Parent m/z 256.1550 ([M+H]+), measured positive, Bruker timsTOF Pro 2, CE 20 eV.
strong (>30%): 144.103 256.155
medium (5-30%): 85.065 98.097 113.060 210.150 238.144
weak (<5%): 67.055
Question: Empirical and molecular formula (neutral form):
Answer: C13H21NO4
Question: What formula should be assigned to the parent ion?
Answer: C13H22NO4+
Question: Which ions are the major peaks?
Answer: 210.150 C12H20NO2+, 144.103 C7H14NO2+, 98.097 C6H12N+
Question: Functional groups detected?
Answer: carboxylic acid; amide; piperidine
Question: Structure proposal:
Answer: N1(C(=O)C2CCCOC2)CCCC(C)C1C(=O)O
